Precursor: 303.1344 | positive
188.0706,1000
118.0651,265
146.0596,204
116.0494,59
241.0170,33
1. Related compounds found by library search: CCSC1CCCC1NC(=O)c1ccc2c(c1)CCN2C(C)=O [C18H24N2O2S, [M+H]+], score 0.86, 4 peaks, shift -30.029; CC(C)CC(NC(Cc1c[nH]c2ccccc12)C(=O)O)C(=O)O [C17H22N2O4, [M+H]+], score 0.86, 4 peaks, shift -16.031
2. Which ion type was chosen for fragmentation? [M+H]+
3. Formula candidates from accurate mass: C16H18N2O4 (+1.5 ppm), C13H19FN2O5 (-2.2 ppm), C12H22F3O3P (+4.2 ppm), C16H21ClF2O (+7.4 ppm); 41 CHNOPSFCl formulas within 10 ppm
4. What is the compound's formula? C16H18N2O4
5. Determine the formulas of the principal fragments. 188.0706 C11H10NO2+; 146.0596 C9H8NO+; 118.0651 C8H8N+; 116.0494 C8H6N+
6. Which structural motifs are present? carboxylic acid; amide; benzene ring
7. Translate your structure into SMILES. CC(=O)N1CCc2cc(C(=O)N(CC(=O)O)C3CC3)ccc21
8. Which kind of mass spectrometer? Bruker timsTOF Pro 2
9. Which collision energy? stepped 20/40/60 eV
10. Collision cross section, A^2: 163.4
